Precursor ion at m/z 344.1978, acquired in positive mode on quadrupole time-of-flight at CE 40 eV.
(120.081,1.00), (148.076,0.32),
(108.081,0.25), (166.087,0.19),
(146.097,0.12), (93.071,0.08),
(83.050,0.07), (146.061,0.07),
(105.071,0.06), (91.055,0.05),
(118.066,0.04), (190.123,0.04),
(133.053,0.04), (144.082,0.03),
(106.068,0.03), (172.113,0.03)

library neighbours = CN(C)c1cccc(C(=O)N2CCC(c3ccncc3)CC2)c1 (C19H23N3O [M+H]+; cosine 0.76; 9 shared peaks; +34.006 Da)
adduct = [M+H]+
neutral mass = 343.1896
formula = C19H25N3O3
diagnostic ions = 91.055 = benzyl/tropylium
smiles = Cc1cc(C)n(Cc2cccc(NC(=O)COCC3CCCO3)c2)n1
